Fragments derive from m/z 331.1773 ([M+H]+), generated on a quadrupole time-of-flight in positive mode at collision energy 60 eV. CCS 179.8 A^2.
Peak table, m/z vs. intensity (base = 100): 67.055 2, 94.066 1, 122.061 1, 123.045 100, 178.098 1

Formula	C17H22N4O3
Smiles	Cc1cc(C(=O)N2CCC(c3cc(O)nc(N(C)C)n3)C2)oc1C
